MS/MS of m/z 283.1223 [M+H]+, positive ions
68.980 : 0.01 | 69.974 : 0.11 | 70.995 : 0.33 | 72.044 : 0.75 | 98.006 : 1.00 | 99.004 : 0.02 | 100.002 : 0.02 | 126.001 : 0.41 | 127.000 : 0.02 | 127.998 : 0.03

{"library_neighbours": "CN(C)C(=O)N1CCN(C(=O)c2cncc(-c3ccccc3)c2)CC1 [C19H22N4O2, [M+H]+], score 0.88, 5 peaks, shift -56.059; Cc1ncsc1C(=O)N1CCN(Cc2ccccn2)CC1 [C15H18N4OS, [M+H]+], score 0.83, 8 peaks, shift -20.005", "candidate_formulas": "C12H18N4O2S (-0.1 ppm), C10H23N2O3PS (-5.9 ppm), C12H23FO2S2 (+9.5 ppm); 27 CHNOPSFCl formulas within 10 ppm", "formula": "C12H18N4O2S", "precursor_ion": "C12H19N4O2S+", "fragments": "126.001 C5H4NOS+, 98.006 C4H4NS+, 72.044 C3H6NO+", "smiles": "CN(C)C(=O)N1CCN(C(=O)c2cc(C)sn2)CC1", "instrument": "Bruker timsTOF Pro 2", "collision_energy": "60 eV", "ccs": "159.2"}
